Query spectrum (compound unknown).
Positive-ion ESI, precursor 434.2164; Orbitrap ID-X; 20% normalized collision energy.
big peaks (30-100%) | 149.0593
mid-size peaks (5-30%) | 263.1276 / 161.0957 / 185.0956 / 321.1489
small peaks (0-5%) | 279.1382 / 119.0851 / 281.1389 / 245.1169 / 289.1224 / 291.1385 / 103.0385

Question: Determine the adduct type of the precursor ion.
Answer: [M+NH4]+
Question: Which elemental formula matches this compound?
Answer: C23H28O7
Question: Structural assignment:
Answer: C1(O)C(CO)OC(c2ccc(CC)c(Cc3ccc4c(c3)OCCO4)c2)C(O)C1O
Question: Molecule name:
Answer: Licogliflozin
